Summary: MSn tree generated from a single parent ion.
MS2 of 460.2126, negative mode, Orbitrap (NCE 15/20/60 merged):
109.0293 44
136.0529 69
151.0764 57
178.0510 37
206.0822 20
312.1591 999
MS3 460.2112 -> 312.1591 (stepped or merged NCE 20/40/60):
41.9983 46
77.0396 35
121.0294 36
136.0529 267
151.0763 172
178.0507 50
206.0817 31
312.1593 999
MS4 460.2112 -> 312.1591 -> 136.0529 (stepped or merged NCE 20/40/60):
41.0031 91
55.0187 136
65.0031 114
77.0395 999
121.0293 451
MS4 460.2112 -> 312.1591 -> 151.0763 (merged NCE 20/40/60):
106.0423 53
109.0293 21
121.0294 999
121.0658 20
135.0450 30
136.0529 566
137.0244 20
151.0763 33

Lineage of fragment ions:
C28H30NO5- -(C9H8O2)-> C19H22NO3- -(C11H14NO)-> C8H8O2-
C28H30NO5- -(C9H8O2)-> C19H22NO3- -(C10H11NO)-> C9H11O2-
Q: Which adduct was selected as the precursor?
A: [M-H]-
Q: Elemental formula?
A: C28H31NO5
Q: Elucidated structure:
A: C(C(=O)O)c1ccc(CN(CCCc2ccccc2)C(=O)c2cc(OC)c(C)c(OC)c2)cc1
